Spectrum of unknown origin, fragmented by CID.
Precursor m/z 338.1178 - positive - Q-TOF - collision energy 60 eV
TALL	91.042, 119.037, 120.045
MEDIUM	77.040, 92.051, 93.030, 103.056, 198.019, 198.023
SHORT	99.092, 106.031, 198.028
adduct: [M+H]+
neutral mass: 337.1096
precursor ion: C15H20N3O4S+
fragments: 120.045 C7H6NO+, 119.037 C7H5NO+, 91.042 C6H5N+
diagnostic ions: 77.040 = phenyl
formula: C15H19N3O4S
rdbe: 8
groups: amide, lactam, aniline nitrogen, sulfonamide, benzene ring, pyrrolidine
smiles: CS(=O)(=O)Nc1ccc(C(=O)N2C3CCC2CC(=O)NC3)cc1
